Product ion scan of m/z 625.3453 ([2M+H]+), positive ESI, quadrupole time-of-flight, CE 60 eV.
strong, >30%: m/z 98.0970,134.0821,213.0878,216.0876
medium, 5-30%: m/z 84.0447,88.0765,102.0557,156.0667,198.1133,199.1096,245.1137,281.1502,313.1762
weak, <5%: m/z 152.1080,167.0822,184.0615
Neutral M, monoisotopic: 312.1685
From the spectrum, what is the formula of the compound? C15H24N2O5
Write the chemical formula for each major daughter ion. 216.0876 C9H14NO5+; 213.0878 C9H13N2O4+; 98.0970 C6H12N+
Which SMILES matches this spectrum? COCCN(CC(=O)O)C(=O)C1CC(=O)N(C2CCCC2)C1
